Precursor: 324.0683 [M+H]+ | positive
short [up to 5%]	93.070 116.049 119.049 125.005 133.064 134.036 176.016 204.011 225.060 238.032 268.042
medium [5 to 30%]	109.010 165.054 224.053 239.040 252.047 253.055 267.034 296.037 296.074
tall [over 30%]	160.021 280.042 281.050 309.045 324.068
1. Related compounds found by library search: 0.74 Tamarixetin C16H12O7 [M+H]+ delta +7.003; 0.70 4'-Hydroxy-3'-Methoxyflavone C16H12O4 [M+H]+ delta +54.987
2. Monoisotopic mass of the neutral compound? 323.0616
3. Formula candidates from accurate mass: C18H13NO3S (-1.8 ppm), C11H10FN7O2S (+2.9 ppm), C11H19ClN3O2PS (-4.3 ppm); 39 CHNOPSFCl formulas within 5 ppm
4. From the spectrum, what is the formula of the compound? C18H13NO3S
5. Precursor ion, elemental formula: C18H14NO3S+
6. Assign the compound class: Benzopyrans / 1-benzopyrans
7. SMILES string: CCc1cc2c(=O)c(-c3nc4ccccc4s3)coc2cc1O
8. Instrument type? Orbitrap ID-X
9. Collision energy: NCE 60
